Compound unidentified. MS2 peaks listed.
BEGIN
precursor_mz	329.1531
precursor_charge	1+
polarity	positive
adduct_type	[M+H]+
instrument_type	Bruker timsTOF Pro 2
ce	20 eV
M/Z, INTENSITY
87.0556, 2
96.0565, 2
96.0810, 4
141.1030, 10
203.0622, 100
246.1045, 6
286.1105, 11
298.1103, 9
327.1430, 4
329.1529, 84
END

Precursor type [M+H]+; M(neutral) = 329.1531 - 1.0073 = 328.1458 Da.
50 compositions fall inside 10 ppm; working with C16H17FN6O (+3.2 ppm; RDBE 11).
Peak-by-peak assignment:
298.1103 C15H13FN5O+, loss of methylamine (CH5N)
246.1045 C13H13FN3O+, loss of C3H5N3
203.0622 C11H8FN2O+, loss of C5H10N4
Identified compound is 1-(4-fluorophenyl)-N,5-dimethyl-N-[(4-methyl-4H-1,2,4-triazol-3-yl)methyl]-1H-pyrazole-3-carboxamide; C16H17FN6O; Cc1cc(C(=O)N(C)Cc2nncn2C)nn1-c1ccc(F)cc1
